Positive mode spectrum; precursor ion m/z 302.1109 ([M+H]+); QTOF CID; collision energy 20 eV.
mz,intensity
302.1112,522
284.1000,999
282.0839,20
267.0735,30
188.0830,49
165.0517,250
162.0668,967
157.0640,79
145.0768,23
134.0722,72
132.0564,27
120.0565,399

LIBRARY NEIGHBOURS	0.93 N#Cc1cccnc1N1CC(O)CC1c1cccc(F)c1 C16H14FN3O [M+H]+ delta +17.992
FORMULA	C16H13F2N3O
FRAGMENTS	284.1000 C16H12F2N3+, 267.0735 C16H9F2N2+, 188.0830 C10H10N3O+, 165.0517 C10H7F2+, 162.0668 C8H8N3O+
NEUTRAL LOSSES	H2O (water) to 284.1000
GROUPS	alcohol; nitrile; benzene ring; pyridine; pyrrolidine; aryl fluoride
SMILES	N#Cc1cccnc1N1CC(O)CC1c1ccc(F)c(F)c1
